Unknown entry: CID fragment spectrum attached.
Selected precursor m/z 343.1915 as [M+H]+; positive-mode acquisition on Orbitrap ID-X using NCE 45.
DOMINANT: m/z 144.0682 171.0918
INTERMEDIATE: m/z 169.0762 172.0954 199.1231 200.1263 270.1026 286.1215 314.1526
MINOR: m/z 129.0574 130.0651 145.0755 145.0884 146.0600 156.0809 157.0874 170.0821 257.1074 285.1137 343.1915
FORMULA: C22H22N4
RDBE: 14
GROUPS: benzene ring, pyridine
SMILES: CCn1c(=NN=c2ccc3ccccc3n2CC)ccc2ccccc21
